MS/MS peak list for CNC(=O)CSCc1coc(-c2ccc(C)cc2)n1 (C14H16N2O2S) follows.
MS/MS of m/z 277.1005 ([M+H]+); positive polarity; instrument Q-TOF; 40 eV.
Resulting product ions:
{"x": [117.070, 115.055, 144.081, 91.055, 172.076],
 "height": [100, 21, 14, 8, 3],
 "assignment": ["", "", "C10H10N+", "C7H7+", "C11H10NO+"]}
